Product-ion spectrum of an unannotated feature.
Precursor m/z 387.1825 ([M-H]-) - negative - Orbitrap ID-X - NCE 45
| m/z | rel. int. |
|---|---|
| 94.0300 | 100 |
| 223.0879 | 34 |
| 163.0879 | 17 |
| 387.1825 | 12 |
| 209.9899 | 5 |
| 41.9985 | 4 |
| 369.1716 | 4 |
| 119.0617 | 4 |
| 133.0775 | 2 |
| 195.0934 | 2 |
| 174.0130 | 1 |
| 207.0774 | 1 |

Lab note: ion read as [M-H]-, so M = 387.1825 + 1.0073 = 388.1898 Da.
How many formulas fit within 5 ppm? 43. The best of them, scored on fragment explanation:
C23H24N4O2 -0.4 ppm, 96%
C13H22F2N10O2 +0.6 ppm, 96%
C20H25FN4O3 -3.3 ppm, 95%
C16H21FN10O +3.6 ppm, 96%
Result: C23H24N4O2 (-0.4 ppm, RDBE 14). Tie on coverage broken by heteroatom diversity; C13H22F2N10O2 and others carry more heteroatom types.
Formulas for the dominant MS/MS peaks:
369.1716 C23H21N4O-, loss of water (H2O)
223.0879 C14H11N2O-, loss of C9H12N2O
163.0879 C9H11N2O-, loss of C14H12N2O
119.0617 C7H7N2-, loss of C16H16N2O2
41.9985 CNO-, loss of C22H23N3O; cyanate
Fragment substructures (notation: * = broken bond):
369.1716 *CCN(CC*)c1cncc(C(=O)Nc2cc(Cc3ccccn3)ccc2C)c1
223.0879 *C(=O)Nc1cc(Cc2ccccn2)ccc1C
163.0879 *c1cncc(N2CCOCC2)c1
Match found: C23H24N4O2 / Cc1ccc(Cc2ccccn2)cc1NC(=O)c1cncc(N2CCOCC2)c1
